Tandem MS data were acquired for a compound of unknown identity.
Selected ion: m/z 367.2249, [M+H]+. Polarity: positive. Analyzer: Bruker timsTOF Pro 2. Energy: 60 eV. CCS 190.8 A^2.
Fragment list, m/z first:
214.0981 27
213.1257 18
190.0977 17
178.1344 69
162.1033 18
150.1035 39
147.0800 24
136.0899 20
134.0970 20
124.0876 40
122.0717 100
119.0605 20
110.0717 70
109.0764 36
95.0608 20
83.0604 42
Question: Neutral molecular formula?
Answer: C20H26N6O
Question: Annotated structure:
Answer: COc1ccc2nc(C)nc(NC3CCCN(c4cc(C)nn4C)C3)c2c1
